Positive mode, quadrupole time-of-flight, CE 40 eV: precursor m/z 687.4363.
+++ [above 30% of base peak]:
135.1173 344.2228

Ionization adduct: [2M+H]+. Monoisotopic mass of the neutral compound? 343.2147. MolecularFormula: C21H29NO3. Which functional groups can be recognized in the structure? amide, methoxy, benzene ring. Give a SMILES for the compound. COc1ccc(CCC(=O)NC23CC4CC(CC(C4)C2)C3)cc1OC.
